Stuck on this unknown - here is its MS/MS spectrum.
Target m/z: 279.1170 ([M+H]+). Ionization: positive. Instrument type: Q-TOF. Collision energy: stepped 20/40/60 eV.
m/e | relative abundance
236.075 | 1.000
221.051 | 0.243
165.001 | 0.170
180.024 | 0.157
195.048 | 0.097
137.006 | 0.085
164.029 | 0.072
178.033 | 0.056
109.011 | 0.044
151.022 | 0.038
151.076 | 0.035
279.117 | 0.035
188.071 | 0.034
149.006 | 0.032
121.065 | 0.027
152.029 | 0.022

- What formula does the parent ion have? C14H19N2O2S+
- Assign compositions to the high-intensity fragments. 236.075 C12H14NO2S+; 221.051 C11H11NO2S+; 178.033 C9H8NOS+
- Peak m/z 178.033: C9H8NOS+
- Fragment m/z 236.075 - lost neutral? C2H5N
- Anyone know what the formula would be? C14H18N2O2S
- Number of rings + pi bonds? 7
- What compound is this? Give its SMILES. CNCCc1nc(-c2ccc(OC)cc2OC)cs1
- Name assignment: {2-[4-(2,4-dimethoxyphenyl)-1,3-thiazol-2-yl]ethyl}(methyl)amine
